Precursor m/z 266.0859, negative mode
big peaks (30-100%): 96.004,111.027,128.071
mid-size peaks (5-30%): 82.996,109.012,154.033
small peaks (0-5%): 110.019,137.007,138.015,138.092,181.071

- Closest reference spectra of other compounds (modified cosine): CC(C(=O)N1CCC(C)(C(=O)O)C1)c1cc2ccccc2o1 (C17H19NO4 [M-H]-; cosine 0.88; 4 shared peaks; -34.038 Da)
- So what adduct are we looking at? [M-H]-
- What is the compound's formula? C13H17NO3S
- Which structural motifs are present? carboxylic acid; amide; thiophene
- Structure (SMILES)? CC(NC(=O)CCc1ccsc1)(C(=O)O)C1CC1
- MS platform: Bruker timsTOF Pro 2
- Which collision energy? 40 eV
- Collision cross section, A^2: 234.8
